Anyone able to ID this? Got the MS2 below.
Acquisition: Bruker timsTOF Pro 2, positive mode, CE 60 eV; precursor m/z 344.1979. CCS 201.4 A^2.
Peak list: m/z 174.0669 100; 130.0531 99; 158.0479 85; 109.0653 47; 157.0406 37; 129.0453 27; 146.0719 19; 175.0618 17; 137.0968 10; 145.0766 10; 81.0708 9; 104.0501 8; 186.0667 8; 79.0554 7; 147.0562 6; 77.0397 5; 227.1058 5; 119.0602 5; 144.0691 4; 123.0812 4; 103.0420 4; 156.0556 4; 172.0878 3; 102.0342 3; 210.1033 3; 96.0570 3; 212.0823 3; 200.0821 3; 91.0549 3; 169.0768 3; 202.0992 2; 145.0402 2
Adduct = [M+H]+
Precursor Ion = C19H26N3O3+
Fragments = 174.0669 C9H8N3O+, 158.0479 C9H6N2O+, 130.0531 C8H6N2+
Formula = C19H25N3O3
Smiles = O=C(NC1CCOC2(CCCCC2)C1)c1ccc2[nH]c(CO)nc2c1
